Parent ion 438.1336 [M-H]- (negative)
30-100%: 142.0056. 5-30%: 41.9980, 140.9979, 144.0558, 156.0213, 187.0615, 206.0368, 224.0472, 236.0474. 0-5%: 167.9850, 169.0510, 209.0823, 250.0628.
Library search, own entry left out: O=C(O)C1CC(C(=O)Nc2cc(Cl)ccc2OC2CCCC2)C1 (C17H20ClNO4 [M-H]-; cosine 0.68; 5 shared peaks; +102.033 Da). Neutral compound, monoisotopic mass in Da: 439.1411. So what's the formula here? C22H22ClN5O3. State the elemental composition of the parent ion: C22H21ClN5O3-. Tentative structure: c1(C(=O)N2CCCC(C(=O)Nc3cc(Cl)ccc3OC)C2)cc(-c2ccccn2)n[nH]1. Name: N-(5-CHLORO-2-METHOXYPHENYL)-1-[5-(PYRIDIN-2-YL)-1H-PYRAZOLE-3-CARBONYL]PIPERIDINE-3-CARBOXAMIDE. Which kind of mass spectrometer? Orbitrap ID-X. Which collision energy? NCE 45%.
